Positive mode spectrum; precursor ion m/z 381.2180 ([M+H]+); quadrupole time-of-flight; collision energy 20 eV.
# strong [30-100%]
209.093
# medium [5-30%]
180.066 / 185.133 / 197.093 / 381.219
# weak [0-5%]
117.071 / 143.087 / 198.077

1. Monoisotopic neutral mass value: 380.2100
2. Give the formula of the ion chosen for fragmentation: C23H29N2O3+
3. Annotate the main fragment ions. 209.093 C10H13N2O3+, 197.093 C9H13N2O3+, 185.133 C14H17+, 180.066 C9H10NO3+
4. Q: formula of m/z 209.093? C10H13N2O3+
5. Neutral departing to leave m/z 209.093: C13H16
6. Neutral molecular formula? C23H28N2O3
7. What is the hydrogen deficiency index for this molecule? 11
8. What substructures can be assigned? amide, benzene ring
9. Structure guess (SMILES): C1CCCCC12CN(C(=O)c1coc(C3CCOCC3)n1)C2c1ccccc1
